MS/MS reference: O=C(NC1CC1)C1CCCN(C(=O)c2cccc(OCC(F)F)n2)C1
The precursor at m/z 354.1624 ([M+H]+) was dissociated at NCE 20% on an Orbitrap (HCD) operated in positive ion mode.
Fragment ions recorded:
(354.1621 40) (C17H22F2N3O3+) | (336.1517 3) (C17H20F2N3O2+) | (297.1049 100) (C14H15F2N2O3+) | (225.0837 4) (C11H11F2N2O+) | (204.0468 66) | (176.0519 6) | (151.1230 50) (C9H15N2+)
